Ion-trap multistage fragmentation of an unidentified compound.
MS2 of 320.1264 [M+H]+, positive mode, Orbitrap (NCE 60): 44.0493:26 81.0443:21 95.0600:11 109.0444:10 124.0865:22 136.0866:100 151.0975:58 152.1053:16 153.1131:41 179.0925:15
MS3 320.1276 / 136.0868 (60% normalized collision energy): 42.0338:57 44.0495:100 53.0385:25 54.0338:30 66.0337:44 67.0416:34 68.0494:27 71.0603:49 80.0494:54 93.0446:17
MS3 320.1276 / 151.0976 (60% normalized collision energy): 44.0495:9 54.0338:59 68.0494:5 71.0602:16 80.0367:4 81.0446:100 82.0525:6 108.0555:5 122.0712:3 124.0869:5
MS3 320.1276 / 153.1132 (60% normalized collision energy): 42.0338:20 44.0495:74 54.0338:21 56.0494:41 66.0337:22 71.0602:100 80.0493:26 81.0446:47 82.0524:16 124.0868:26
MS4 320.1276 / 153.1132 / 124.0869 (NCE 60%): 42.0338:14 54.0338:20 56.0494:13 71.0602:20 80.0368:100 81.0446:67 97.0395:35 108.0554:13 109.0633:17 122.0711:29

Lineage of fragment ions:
C15H19ClN5O+, minus C8H9ClN2O gives C7H10N3+
C15H19ClN5O+, minus C8H8ClNO gives C7H11N4+
C15H19ClN5O+, minus C8H6ClNO gives C7H13N4+, minus CH3N gives C6H10N3+
- Which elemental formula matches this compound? C15H18ClN5O
- SMILES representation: Cc1ccc(NC(=O)NCc2ccnc(N(C)C)n2)cc1Cl
